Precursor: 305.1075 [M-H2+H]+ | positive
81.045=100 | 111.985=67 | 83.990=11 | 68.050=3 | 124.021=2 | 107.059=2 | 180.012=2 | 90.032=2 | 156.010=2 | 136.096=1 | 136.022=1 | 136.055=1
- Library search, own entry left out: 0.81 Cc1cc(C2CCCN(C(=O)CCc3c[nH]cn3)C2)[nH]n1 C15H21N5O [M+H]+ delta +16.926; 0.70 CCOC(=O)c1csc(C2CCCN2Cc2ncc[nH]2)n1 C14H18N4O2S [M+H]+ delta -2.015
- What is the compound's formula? C14H18N4O2S
- Best-matching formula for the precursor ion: C14H17N4O2S+
- For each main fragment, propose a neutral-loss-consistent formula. 111.985 C4H2NOS+, 83.990 C3H2NS+, 81.045 C4H5N2+
- What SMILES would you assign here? n1c(C(=O)OCC)csc1C1CCCN1Cc1cc[nH]n1
- MS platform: Bruker timsTOF Pro 2
- CE: 60 eV
- CCS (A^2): 171.6
